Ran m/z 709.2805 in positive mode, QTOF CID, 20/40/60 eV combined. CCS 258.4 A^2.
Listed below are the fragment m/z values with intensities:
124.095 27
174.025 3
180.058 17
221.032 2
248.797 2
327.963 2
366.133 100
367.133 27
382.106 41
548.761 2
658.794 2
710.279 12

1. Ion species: [2M+Na]+
2. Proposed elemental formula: C17H18FN5O2
3. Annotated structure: Cc1nc(C2(NC(=O)c3cc(F)cc4[nH]cnc34)CCCCC2)no1
4. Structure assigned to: 6-fluoro-N-[1-(5-methyl-1,2,4-oxadiazol-3-yl)cyclohexyl]-1H-1,3-benzodiazole-4-carboxamide
